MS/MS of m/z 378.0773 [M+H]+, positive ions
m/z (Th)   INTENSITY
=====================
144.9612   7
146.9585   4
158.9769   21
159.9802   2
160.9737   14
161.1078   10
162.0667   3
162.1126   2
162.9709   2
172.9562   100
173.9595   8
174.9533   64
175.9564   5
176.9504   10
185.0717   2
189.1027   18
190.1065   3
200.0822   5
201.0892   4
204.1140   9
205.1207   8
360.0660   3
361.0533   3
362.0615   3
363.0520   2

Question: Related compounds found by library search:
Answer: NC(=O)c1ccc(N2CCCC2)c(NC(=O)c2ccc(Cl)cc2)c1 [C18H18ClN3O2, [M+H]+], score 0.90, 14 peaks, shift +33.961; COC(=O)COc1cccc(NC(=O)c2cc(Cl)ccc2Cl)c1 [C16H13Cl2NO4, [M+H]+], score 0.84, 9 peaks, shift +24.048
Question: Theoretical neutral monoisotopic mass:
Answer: 377.0698
Question: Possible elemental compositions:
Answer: C18H17Cl2N3O2 (+0.6 ppm), C10H18Cl2F5N3O2 (+1.1 ppm), C11H10F3N7O5 (+1.3 ppm); 149 CHNOPSFCl formulas within 10 ppm
Question: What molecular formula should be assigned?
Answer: C18H17Cl2N3O2
Question: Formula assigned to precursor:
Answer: C18H18Cl2N3O2+
Question: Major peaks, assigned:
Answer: 360.0660 C18H16Cl2N3O+, 204.1140 C11H14N3O+, 200.0822 C11H10N3O+, 189.1027 C11H13N2O+, 172.9562 C7H3Cl2O+, 162.0667 C8H8N3O+, 161.1078 C10H13N2+, 144.9612 C6H3Cl2+
Question: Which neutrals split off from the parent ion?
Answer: H2O (water) to 360.0660
Question: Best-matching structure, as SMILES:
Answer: NC(=O)c1ccc(N2CCCC2)c(NC(=O)c2cc(Cl)ccc2Cl)c1
Question: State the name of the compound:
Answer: 3-(2,5-dichlorobenzamido)-4-(pyrrolidin-1-yl)benzamide
Question: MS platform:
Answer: Bruker timsTOF Pro 2
Question: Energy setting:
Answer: 40 eV
Question: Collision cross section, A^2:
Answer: 189.4
